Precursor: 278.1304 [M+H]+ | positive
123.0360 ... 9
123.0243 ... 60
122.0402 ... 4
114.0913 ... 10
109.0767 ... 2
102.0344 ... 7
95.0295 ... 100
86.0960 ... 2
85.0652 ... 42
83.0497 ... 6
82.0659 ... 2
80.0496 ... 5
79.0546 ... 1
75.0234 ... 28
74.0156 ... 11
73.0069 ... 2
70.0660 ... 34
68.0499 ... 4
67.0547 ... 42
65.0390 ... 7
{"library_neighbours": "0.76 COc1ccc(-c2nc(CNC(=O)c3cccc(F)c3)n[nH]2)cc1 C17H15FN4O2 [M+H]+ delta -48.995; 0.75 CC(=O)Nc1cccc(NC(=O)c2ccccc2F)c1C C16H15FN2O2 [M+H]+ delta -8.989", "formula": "C14H16FN3O2", "precursor_ion": "C14H17FN3O2+", "fragments": "95.0295 C6H4F+, 85.0652 C5H9O+, 67.0547 C5H7+", "smiles": "C(NC1CCCOC1)c1noc(-c2ccccc2F)n1", "instrument": "Bruker timsTOF Pro 2", "collision_energy": "60 eV", "ccs": "166.2"}
